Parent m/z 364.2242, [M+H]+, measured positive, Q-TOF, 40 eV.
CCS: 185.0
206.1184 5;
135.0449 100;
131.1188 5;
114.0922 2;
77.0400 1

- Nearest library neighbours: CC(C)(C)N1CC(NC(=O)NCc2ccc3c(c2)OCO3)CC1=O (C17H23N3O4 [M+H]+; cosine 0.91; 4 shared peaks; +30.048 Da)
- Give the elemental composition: C19H29N3O4
- Annotate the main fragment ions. 206.1184 C12H16NO2+, 135.0449 C8H7O2+, 131.1188 C6H15N2O+
- Structure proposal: COc1ccccc1C(=O)NC(C(=O)NCC1CN(C)CCO1)C(C)C
- What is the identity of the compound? 2-[(2-methoxyphenyl)formamido]-3-methyl-N-[(4-methylmorpholin-2-yl)methyl]butanamide
